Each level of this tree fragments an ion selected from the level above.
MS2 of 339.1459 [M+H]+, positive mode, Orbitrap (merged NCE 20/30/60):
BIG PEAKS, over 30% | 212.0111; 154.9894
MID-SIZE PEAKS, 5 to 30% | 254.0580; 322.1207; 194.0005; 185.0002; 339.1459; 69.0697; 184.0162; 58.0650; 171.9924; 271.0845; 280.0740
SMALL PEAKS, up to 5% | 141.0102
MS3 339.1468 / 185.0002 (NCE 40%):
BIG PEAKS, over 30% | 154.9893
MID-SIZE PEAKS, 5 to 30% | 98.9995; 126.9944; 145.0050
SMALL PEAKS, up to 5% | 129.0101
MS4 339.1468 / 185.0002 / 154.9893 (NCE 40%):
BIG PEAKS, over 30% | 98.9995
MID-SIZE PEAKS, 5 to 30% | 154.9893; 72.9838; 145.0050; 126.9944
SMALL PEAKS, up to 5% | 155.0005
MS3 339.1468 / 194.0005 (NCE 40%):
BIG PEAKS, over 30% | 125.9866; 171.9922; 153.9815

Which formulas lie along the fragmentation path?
C17H24ClN2O3+, minus C8H19NO gives C9H5ClNO2+
- Candidate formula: C17H23ClN2O3
- Output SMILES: CC(C)N(C(=O)COc1ccc(Cl)cc1C(N)=O)C1CCCC1
